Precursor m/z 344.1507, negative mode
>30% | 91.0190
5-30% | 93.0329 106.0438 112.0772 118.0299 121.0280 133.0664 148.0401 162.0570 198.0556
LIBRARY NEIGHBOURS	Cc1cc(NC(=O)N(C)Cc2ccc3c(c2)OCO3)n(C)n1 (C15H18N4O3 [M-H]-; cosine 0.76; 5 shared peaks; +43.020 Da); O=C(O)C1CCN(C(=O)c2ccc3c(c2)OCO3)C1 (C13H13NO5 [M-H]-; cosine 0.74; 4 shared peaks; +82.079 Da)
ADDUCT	[M-H]-
CANDIDATE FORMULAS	C19H23NO5 (+1.0 ppm), C13H24N5O4P (+4.0 ppm), C13H21F2N7S (+9.4 ppm); 50 CHNOPSFCl formulas within 10 ppm
FORMULA	C19H23NO5
GROUPS	carboxylic acid; amide; benzene ring
SMILES	O=C(O)C1CCC(C(=O)N(Cc2ccc3c(c2)OCO3)CC2CC2)C1
INSTRUMENT	Bruker timsTOF Pro 2
COLLISION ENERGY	60 eV
CCS	189.0
